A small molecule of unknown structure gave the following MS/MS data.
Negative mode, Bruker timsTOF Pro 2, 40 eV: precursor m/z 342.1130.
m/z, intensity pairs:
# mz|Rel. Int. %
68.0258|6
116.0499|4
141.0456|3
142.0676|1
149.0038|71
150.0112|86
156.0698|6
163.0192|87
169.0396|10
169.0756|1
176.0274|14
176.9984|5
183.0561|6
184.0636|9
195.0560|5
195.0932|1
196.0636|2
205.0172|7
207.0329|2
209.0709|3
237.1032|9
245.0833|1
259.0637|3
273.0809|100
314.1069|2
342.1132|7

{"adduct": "[M-H]-", "formula": "C17H18ClN5O", "smiles": "O=C(c1[nH]c2ccccc2c1Cl)N1CCCC(Cn2ccnn2)C1"}
